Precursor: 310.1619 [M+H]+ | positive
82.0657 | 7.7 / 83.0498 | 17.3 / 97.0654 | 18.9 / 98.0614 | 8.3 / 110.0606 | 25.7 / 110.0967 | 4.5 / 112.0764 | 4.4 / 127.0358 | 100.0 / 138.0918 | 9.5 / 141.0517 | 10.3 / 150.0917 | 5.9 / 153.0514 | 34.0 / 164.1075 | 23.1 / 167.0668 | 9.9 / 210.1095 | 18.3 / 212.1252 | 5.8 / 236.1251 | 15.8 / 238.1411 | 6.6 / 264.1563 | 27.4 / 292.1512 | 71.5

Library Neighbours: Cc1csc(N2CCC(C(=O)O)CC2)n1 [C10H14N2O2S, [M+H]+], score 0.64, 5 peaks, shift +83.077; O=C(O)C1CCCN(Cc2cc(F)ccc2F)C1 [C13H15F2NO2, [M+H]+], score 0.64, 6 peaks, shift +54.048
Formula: C17H21F2NO2
Fragments: 292.1512 C17H20F2NO+; 153.0514 C9H7F2+; 127.0358 C7H5F2+
Neutral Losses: H2O (water) to 292.1512
Rdbe: 7
Smiles: O=C(N1CCC(Cc2cc(F)ccc2F)CC1)C1(CO)CC1
Instrument: Bruker timsTOF Pro 2
Collision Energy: 40 eV
Ccs: 175.7
